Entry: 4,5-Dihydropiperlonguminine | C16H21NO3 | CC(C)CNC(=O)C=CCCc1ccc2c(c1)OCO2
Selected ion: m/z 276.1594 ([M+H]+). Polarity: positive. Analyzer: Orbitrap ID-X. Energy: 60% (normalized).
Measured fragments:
mz 57.0700 abund 3; mz 79.0544 abund 7; mz 95.0495 abund 4; mz 105.0339 abund 3; mz 135.0447 abund 100
